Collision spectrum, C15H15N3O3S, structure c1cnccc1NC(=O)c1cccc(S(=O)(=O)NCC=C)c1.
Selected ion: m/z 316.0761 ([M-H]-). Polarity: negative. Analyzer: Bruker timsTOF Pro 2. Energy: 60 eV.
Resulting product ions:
63.9639|1000 O2S-
64.9710|639 HO2S-
91.0434|37 C6H5N-
93.0434|237
93.0461|413 C5H5N2-
93.0481|74
116.0529|54
120.0121|395 C3H6NO2S-
170.0593|64
195.0535|79 C12H7N2O-
196.0619|90 C12H8N2O-
196.0668|49 C9H12N2OS-
Ion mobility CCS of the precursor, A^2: 174.8
